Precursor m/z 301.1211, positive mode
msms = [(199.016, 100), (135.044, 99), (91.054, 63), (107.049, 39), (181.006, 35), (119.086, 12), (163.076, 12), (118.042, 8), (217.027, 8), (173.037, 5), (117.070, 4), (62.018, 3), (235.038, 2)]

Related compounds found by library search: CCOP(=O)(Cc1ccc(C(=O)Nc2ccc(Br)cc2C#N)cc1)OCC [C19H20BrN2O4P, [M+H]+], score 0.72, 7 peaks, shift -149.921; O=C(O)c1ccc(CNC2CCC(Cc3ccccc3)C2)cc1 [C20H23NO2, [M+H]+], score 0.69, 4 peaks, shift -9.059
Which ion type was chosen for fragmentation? [M+H]+
Suggest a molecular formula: C14H21O5P
For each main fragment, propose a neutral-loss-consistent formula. 135.044 C8H7O2+; 107.049 C7H7O+; 91.054 C7H7+
Elucidated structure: CCOC(=O)c1ccc(CP(=O)(OCC)OCC)cc1
Which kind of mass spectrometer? Orbitrap ID-X
Which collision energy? NCE 60%
